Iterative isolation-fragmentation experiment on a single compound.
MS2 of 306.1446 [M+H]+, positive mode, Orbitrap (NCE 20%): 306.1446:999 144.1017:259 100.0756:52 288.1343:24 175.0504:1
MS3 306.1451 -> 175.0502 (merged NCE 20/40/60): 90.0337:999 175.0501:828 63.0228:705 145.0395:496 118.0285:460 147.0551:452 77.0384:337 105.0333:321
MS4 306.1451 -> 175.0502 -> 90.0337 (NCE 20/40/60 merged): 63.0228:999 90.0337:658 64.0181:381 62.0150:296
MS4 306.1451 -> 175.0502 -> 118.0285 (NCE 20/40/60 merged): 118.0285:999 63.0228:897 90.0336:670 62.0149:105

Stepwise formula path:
C15H20N3O4+ -(C6H13NO2)-> C9H7N2O2+ -(C2H3NO)-> C7H4NO+
Which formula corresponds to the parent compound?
C15H19N3O4
Identify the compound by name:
1-(4-(1,3,4-oxadiazol-2-yl)phenoxy)-3-morpholinopropan-2-ol
Propose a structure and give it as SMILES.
c1(OCC(O)CN2CCOCC2)ccc(-c2nnco2)cc1
